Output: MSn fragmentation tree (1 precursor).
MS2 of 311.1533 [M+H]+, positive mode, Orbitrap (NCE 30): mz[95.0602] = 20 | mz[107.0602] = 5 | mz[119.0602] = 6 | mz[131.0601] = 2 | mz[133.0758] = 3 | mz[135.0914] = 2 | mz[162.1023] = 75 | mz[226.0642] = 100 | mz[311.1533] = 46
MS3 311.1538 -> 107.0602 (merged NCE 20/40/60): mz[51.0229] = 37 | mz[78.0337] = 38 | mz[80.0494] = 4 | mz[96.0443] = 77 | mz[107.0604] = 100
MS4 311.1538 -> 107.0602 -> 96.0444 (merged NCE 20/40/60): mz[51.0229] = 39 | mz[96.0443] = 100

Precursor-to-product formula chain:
C14H23N4O2S+ -(C8H16N2O2S)-> C6H7N2+
Q: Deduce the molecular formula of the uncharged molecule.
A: C14H22N4O2S
Q: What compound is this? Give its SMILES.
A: O=S(=O)(N1CCCCC1)N1CCN(c2ccccn2)CC1
